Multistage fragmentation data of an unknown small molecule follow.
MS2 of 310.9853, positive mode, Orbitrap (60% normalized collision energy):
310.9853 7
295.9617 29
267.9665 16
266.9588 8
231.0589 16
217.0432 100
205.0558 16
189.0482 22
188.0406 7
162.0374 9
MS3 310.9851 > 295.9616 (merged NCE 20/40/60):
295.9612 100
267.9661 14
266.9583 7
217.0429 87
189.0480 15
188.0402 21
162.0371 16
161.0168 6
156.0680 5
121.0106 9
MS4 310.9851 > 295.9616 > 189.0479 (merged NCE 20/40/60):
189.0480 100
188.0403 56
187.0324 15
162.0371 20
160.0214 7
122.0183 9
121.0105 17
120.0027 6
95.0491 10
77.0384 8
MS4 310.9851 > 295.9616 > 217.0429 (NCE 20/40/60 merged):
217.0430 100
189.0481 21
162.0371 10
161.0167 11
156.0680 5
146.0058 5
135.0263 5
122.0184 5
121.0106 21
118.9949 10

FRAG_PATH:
C12H12BrN2OS+ -(CH3)-> C11H9BrN2OS+ -(CBrO)-> C10H9N2S+
C12H12BrN2OS+ -(CH3)-> C11H9BrN2OS+ -(Br)-> C11H9N2OS+
adduct	[M+H]+
formula	C12H11BrN2OS
smiles	COc1ccc(C2=CSC3=NCCN23)cc1Br
